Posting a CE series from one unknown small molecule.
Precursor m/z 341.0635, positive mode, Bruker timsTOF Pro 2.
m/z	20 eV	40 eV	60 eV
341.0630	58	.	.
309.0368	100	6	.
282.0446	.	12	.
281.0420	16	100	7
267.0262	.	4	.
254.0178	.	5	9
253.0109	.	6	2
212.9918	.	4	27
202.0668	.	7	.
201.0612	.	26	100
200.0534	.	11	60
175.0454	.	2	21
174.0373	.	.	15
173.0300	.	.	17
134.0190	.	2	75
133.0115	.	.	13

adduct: [M+H]+
fragments: 309.0368 C13H13N2O3S2+; 281.0420 C12H13N2O2S2+; 200.0534 C12H10NS+; 175.0454 C10H9NS+; 174.0373 C10H8NS+
formula: C14H16N2O4S2
smiles: C(CC(=O)OC)Cc1nc(-c2ccc(S(N)(=O)=O)cc2)cs1
